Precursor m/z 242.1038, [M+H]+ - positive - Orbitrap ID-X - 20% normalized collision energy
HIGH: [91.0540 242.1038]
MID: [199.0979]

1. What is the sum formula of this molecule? C12H11N5O
2. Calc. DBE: 10
3. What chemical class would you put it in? Organoheterocyclic compounds > Imidazopyrimidines > Purines and purine derivatives
4. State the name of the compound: o6-benzylguanine
5. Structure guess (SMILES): Nc1nc(OCc2ccccc2)c2[nH]cnc2n1
